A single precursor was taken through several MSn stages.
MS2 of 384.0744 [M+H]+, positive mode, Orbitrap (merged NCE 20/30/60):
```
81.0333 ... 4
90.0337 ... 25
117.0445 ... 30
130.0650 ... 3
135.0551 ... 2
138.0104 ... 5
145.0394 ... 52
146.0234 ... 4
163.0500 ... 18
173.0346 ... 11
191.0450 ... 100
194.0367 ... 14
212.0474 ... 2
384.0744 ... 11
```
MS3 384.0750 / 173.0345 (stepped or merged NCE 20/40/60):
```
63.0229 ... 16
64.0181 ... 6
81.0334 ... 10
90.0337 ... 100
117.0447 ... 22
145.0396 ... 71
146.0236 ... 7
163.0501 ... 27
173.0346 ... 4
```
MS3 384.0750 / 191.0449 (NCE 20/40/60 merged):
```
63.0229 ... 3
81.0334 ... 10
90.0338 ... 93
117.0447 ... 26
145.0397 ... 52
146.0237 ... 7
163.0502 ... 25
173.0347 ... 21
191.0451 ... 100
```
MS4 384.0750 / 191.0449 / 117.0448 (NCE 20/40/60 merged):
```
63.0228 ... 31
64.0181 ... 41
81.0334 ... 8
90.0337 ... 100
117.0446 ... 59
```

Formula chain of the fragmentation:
C19H15ClN3O4+, minus C10H10ClNO2 gives C9H5N2O2+
C19H15ClN3O4+, minus C10H8ClNO gives C9H7N2O3+, minus C2H2O3 gives C7H5N2+
Formula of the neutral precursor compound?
C19H14ClN3O4
What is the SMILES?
C(=O)(OC1CCN(c2ccccc2Cl)C1=O)c1n[nH]c(=O)c2ccccc12
